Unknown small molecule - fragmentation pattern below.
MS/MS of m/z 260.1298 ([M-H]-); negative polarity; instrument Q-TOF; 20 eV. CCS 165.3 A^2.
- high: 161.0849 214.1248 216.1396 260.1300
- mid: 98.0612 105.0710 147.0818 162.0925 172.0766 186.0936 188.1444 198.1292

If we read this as [M-H]-, the neutral should be 260.1298 + 1.0073 = 261.1371 Da.
Candidates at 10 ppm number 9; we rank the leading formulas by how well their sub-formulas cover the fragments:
C15H19NO3 +2.2 ppm, 100%
C9H20N5O2P +6.2 ppm, 73%
C12H20FNO4 -2.1 ppm, 68%
Since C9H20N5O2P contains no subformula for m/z 188.1444, and C15H19NO3 yields C13H18N-, the latter is preferred.
The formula C15H19NO3 best accounts for the observed fragments, at +2.2 ppm and RDBE 7.
Assign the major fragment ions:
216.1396 C14H18NO-, loss of carbon dioxide (CO2)
214.1248 C14H16NO-, loss of formic acid (or H2O + CO) (CH2O2)
188.1444 C13H18N-, loss of C2O3
186.0936 C12H12NO-, loss of C3H6O2
172.0766 C11H10NO-, loss of C4H8O2
162.0925 C10H12NO-, loss of C5H6O2
161.0849 C10H11NO-, loss of C5H7O2
147.0818 C10H11O-, loss of C5H7NO2
105.0710 C8H9-, loss of C7H9NO3
Fragment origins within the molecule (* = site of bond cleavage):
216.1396 *CN(CC1CC1)C(=O)c1ccccc1CC
214.1248 *CN(CC1CC1)C(=O)c1ccccc1CC
172.0766 *c1ccccc1C(=O)N(*)CC1CC1
105.0710 *c1ccccc1CC
Compound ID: 2-[N-(cyclopropylmethyl)-1-(2-ethylphenyl)formamido]acetic acid; molecular formula C15H19NO3; SMILES CCc1ccccc1C(=O)N(CC(=O)O)CC1CC1
